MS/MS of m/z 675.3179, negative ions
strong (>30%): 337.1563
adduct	[2M-H]-
formula	C20H22N2O3
fragments	337.1563 C20H21N2O3-
instrument	Bruker timsTOF Pro 2
collision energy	40 eV
ccs	248.8
